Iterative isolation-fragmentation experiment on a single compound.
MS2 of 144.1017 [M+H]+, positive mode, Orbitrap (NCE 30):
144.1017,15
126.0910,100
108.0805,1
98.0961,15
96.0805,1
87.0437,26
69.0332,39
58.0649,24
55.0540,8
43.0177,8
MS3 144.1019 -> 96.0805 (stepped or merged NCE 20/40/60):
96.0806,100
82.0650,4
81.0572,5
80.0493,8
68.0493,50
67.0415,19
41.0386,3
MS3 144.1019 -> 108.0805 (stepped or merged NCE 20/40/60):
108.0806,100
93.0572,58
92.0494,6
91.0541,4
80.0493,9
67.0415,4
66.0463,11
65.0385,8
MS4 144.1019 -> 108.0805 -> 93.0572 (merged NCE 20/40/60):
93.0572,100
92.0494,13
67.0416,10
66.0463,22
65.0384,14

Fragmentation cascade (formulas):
C7H14NO2+ -(CH4O2)-> C6H10N+
C7H14NO2+ -(H4O2)-> C7H10N+ -(CH3)-> C6H7N+
1. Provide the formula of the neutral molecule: C7H13NO2
2. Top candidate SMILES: CCC1NCCC1C(=O)O
